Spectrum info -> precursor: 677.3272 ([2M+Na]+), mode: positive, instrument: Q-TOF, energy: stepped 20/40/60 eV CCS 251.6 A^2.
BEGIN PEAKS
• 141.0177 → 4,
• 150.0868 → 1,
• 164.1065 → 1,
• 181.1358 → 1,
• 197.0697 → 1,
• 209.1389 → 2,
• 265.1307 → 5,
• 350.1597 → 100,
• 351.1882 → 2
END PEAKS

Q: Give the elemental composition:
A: C17H21N5O2
Q: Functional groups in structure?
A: alcohol; tertiary amine; nitrile; benzene ring; piperidine
Q: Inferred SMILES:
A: N#Cc1ccccc1OCCN1CCCC(O)(Cn2ccnn2)C1
